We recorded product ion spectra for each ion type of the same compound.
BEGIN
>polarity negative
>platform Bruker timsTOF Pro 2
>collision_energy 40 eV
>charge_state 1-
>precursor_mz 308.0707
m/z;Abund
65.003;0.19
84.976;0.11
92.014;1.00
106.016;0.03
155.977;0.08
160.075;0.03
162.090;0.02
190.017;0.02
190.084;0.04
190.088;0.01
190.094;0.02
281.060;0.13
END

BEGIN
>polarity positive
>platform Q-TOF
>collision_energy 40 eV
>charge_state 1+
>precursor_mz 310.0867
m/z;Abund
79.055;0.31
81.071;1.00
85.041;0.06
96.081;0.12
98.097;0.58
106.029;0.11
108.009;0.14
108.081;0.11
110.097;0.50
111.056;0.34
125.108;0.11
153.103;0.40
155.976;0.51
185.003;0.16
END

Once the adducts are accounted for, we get 309.0780 from 308.0707 as [M-H]-, 309.0794 from 310.0867 as [M+H]+.
FORMULA: C13H15N3O4S
FRAGMENTS: from the [M+H]+ precursor, 155.976 C5H2NO3S+, 153.103 C8H13N2O+, 110.097 C7H12N+, 98.097 C6H12N+, 81.071 C6H9+
SMILES: C1CCC2NC(=O)CN(S(=O)(=O)c3ccc(C#N)o3)C2C1
